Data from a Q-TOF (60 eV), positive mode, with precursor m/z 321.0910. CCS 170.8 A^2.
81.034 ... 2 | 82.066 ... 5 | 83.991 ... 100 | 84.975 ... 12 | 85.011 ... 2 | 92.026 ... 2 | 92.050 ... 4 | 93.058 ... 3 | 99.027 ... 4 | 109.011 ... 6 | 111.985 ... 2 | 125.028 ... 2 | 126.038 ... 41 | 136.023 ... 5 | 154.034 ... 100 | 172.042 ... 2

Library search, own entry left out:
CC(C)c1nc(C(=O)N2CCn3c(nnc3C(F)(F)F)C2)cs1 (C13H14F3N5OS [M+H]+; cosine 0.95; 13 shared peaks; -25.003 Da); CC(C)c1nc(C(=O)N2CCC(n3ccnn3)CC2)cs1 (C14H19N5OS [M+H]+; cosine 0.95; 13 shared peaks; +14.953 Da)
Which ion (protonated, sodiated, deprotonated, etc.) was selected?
[M+H]+
Formula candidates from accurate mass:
C9H22Cl2N4O2S (-1.0 ppm), C15H16N2O4S (+2.0 ppm), C14H18ClFO5 (+3.3 ppm), C11H16N2O9 (-5.8 ppm), C17H14F2O4 (-7.2 ppm); 78 CHNOPSFCl formulas within 10 ppm
Proposed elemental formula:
C15H16N2O4S
Can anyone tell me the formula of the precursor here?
C15H17N2O4S+
Note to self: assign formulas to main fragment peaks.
154.034 C7H8NOS+, 136.023 C7H6NS+, 126.038 C6H8NS+, 109.011 C6H5S+, 92.050 C6H6N+, 83.991 C3H2NS+, 82.066 C5H8N+
Structure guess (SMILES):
CC(C)c1nc(C(=O)Nc2cccc(OCC(=O)O)c2)cs1
Compound:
2-{3-[2-(propan-2-yl)-1,3-thiazole-4-amido]phenoxy}acetic acid
